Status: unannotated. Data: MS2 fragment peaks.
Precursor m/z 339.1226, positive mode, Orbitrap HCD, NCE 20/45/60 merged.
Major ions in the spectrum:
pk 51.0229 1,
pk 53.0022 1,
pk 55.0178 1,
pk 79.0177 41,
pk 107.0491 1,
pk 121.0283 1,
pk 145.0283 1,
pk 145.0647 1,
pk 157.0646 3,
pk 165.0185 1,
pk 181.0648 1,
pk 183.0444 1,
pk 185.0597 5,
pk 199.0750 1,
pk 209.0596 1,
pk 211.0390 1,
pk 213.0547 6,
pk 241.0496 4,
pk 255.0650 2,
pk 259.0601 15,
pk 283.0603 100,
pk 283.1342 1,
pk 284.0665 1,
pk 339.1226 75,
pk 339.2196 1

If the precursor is [M+H]+, then M = 339.1226 - 1.0073 = 338.1153 Da.
Candidates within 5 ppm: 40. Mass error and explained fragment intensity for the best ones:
C20H18O5 -0.3 ppm, 99%
C18H20F2O2S +0.3 ppm, 99%
C11H20FN4O5P -0.6 ppm, 97%
C10H16F2N6O5 +0.9 ppm, 98%
Tied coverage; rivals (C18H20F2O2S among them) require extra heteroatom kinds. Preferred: C20H18O5, -0.3 ppm, RDBE 12.
The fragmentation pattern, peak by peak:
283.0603 C16H11O5+, loss of butene (C4H8)
241.0496 C14H9O4+, loss of C6H10O
213.0547 C13H9O3+, loss of C7H10O2
185.0597 C12H9O2+, loss of C8H10O3
Bond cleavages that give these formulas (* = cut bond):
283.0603 *Cc1c(O)cc(O)c2c(=O)c(-c3ccc(O)cc3)coc12
What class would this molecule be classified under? Isoflavonoids
Common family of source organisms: Fabaceae
The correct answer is Lupiwighteone, C20H18O5, SMILES c1cc(-c2coc3c(CC=C(C)C)c(O)cc(O)c3c2=O)ccc1O.
